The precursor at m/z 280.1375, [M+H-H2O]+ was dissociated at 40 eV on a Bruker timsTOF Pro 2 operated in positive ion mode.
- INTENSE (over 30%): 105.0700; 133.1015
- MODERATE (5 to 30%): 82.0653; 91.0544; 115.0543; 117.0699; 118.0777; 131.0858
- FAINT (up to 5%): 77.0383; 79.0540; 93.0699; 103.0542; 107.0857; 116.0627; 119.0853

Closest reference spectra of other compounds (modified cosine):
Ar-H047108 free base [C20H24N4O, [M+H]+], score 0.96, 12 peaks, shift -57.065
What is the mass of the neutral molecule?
297.1399
What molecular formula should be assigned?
C15H23NO3S
Formula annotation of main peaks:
133.1015 C10H13+; 131.0858 C10H11+; 118.0777 C9H10+; 117.0699 C9H9+; 115.0543 C9H7+
Predicted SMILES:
Cc1cc(C)c(C)c(S(=O)(=O)NCC(O)C2CC2)c1C
